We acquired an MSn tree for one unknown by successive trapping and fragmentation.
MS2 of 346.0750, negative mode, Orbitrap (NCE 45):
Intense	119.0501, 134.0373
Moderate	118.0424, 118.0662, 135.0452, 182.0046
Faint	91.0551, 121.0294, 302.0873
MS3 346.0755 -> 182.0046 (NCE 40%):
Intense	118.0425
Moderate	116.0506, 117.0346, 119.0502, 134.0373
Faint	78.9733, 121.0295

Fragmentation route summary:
C17H16NO5S- -(C9H10NO2)-> C8H6O3S-
Question: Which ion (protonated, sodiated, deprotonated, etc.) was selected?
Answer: [M-H]-
Question: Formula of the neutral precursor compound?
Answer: C17H17NO5S
Question: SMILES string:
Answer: O=C(O)c1cccc(CCNS(=O)(=O)c2ccc3c(c2)CCO3)c1
